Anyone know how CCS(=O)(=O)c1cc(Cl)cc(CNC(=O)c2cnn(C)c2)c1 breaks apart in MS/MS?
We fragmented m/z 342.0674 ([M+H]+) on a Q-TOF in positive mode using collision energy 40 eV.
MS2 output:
tall, >30%:
217.009 [C9H10ClO2S+], 188.978 [C7H6ClO2S+], 125.015 [C7H6Cl+], 109.040 [C5H5N2O+]
medium, 5-30%:
141.010, 124.008, 83.061 [C4H7N2+]
short, <5%:
154.010, 142.973 [C6H4ClS+], 113.015 [C6H6Cl+], 108.056 [C5H6N3+], 89.039 [C7H5+], 82.030
